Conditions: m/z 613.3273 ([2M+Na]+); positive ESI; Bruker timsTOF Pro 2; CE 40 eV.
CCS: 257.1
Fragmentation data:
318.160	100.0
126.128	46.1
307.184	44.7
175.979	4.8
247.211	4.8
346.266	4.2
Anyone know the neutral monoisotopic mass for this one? 295.1685
Which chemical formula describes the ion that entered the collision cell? C36H42N6NaO2+
Assign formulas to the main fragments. 126.128 C8H16N+
What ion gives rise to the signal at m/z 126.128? C8H16N+
Molecular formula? C18H21N3O
In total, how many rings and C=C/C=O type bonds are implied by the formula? 10
Substructure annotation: tertiary amine, nitrile, benzene ring, pyridine, piperidine
Putative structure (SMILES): CC1CCN(CCn2cc(C#N)c(=O)c3ccccc32)CC1
